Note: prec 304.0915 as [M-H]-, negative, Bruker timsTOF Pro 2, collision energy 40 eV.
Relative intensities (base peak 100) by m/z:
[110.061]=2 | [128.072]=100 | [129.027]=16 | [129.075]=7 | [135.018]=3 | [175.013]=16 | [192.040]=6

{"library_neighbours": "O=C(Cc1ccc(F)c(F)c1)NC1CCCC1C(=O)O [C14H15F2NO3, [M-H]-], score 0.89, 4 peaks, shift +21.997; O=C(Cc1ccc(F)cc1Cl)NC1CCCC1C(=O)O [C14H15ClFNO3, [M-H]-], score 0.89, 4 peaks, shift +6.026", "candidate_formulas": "C12H14F3N3O3 (+0.2 ppm), C9H15F4N3O4 (-3.6 ppm), C7H17F2N5O4S (+6.0 ppm); 43 CHNOPSFCl formulas within 10 ppm", "formula": "C12H14F3N3O3", "smiles": "O=C(Cn1ccc(C(F)(F)F)n1)NC1CCCC1C(=O)O"}
